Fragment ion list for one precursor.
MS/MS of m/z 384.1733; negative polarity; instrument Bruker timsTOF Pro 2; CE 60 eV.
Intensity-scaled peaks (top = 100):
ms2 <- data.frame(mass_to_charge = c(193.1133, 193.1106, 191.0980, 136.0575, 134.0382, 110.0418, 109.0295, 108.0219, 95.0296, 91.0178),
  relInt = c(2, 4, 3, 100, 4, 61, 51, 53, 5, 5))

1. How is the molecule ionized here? [M-H]-
2. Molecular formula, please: C21H24FN3O3
3. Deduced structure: O=C(NCC1COc2ccccc2O1)N1CCC(Nc2ccc(F)cc2)CC1
